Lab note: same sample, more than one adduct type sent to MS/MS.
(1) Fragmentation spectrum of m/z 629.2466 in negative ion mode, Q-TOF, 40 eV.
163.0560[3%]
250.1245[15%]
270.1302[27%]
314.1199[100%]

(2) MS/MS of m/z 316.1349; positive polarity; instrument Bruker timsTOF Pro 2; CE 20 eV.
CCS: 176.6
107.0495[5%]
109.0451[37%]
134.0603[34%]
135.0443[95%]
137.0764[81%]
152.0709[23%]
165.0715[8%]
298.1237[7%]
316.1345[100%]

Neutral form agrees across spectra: 315.1269 from 629.2466 as [2M-H]-, 315.1276 from 316.1349 as [M+H]+.
1. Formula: C18H18FNO3
2. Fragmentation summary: from the [2M-H]- precursor, 314.1199 C18H17FNO3-; 270.1302 C17H17FNO-; 163.0560 C10H8FO-
3. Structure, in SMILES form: CC(Cc1cccc(F)c1)C(=O)NCc1ccc(C(=O)O)cc1
